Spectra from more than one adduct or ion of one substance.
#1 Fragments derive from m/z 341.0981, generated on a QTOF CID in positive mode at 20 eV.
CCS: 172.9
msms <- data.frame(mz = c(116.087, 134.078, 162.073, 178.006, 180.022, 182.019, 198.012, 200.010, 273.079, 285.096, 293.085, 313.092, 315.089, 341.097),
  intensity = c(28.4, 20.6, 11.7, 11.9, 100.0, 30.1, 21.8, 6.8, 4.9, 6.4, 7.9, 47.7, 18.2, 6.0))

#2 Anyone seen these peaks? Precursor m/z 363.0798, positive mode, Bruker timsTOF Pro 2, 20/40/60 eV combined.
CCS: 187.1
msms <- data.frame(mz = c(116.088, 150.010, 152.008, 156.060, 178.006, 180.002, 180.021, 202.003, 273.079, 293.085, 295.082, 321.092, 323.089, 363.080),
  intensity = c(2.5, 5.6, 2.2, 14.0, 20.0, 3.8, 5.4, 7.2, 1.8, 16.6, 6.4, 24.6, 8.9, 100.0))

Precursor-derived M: 340.0908 from 341.0981 as [M+H]+; 340.0906 from 363.0798 as [M+Na]+.
1. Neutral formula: C15H15ClF2N4O
2. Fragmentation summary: from the [M+Na]+ precursor, 321.092 C15H15ClFN4O+, 156.060 C6H9F2NNa+
3. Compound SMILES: N1(C(=O)c2cn(-c3ccccc3Cl)nn2)CCCCC1C(F)F
